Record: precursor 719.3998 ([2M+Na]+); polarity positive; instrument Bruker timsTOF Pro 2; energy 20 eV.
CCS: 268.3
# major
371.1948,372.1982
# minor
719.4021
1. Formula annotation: C19H28N2O4
2. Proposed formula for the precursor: C38H56N4NaO8+
3. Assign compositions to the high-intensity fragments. 371.1948 C19H28N2NaO4+
